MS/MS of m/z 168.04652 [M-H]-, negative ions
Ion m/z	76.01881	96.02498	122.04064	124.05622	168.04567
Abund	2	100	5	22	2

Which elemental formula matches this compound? C8H8FNO2
Which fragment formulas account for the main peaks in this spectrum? 124.05622 C7H7FN-, 122.04064 C7H5FN-, 96.02498 C5H3FN-
What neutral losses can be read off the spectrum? CO2 (carbon dioxide) to 124.05622, CH2O2 (formic acid (or H2O + CO)) to 122.04064
Predicted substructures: carboxylic acid, pyridine, aryl fluoride
Which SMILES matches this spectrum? O=C(O)CCc1cncc(F)c1
Instrument: Orbitrap ID-X
Which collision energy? NCE 30%
